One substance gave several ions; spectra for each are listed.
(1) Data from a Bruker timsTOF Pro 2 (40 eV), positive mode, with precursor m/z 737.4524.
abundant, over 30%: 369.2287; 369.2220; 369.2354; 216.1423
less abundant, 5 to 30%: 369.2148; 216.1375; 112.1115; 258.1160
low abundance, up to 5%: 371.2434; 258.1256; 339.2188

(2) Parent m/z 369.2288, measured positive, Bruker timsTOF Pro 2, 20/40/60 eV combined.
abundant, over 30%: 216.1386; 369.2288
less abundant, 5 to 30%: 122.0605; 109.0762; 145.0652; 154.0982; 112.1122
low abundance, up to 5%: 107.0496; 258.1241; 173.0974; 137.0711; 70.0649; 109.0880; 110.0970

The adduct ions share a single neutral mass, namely 368.2226 from 737.4524 as [2M+H]+; 368.2215 from 369.2288 as [M+H]+.
- What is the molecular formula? C21H28N4O2
- Interpreted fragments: from the [2M+H]+ precursor, 369.2287 C21H29N4O2+; 258.1256 C14H16N3O2+; 216.1375 C14H18NO+; 112.1115 C7H14N+
- Best-matching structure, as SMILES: Cc1nn(C)cc1CC(=O)NC1CC2(CCN(C)CC2)Oc2ccccc21
- Identity: 2-(1,3-dimethyl-1H-pyrazol-4-yl)-N-{1'-methyl-3,4-dihydrospiro[1-benzopyran-2,4'-piperidin]-4-yl}acetamide
